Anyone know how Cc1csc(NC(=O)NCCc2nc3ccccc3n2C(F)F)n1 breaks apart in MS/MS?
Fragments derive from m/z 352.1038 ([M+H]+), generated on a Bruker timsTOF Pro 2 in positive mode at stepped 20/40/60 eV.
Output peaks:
strong (>30%): 141.0124 183.0737 212.1002 238.0798
medium (5-30%): 114.0013 115.0330 133.0767 145.0769 172.0876 182.0659 195.0741 352.1048
weak (<5%): 119.0608 131.0609 143.0615 155.0614 163.0673 167.0424 192.0940 218.0732
CCS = 179.0
